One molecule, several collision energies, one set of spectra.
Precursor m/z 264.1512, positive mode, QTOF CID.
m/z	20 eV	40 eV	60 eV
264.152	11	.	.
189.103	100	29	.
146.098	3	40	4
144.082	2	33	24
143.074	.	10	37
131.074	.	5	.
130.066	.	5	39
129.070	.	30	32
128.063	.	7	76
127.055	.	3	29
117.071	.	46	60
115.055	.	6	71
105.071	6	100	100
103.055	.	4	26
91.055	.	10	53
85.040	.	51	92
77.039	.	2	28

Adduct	[M+H]+
Fragments	189.103 C11H13N2O+, 144.082 C7H11FNO+, 143.074 C7H10FNO+, 130.066 C6H9FNO+, 129.070 C10H9+, 128.063 C5H7FN3+, 91.055 C7H7+, 85.040 C3H5N2O+
Formula	C14H18FN3O
Smiles	O=C(NCC1Cc2ccccc2CN1)N1CC(F)C1
